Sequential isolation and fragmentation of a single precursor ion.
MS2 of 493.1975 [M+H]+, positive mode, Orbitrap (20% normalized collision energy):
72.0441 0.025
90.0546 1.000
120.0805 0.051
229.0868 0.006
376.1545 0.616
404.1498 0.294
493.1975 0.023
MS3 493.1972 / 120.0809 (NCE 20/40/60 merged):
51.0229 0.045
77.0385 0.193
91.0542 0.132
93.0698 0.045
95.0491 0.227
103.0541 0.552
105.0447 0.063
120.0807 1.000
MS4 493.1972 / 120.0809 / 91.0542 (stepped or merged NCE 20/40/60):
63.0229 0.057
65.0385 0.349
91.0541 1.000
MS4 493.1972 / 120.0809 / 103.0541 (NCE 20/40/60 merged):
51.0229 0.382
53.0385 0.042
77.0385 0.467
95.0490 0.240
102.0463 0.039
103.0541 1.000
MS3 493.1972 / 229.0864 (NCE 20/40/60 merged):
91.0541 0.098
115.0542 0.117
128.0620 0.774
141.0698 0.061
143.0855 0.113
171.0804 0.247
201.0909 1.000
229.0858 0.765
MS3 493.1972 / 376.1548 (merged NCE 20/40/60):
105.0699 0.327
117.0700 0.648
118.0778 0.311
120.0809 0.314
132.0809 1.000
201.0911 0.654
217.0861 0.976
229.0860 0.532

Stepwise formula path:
C27H29N2O7+, minus C19H19NO7 gives C8H10N+, minus CH3N gives C7H7+
C27H29N2O7+, minus C19H19NO7 gives C8H10N+, minus H3N gives C8H7+
C27H29N2O7+, minus C13H16N2O4 gives C14H13O3+
C27H29N2O7+, minus C4H7NO3 gives C23H22NO4+
- What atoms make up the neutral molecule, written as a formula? C27H28N2O7
- Structure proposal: Cc1c(OCC(=O)NC(Cc2ccccc2)C(=O)NCCC(=O)O)ccc2c3c(c(=O)oc12)CCC3
- Assigned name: EiM07-17364
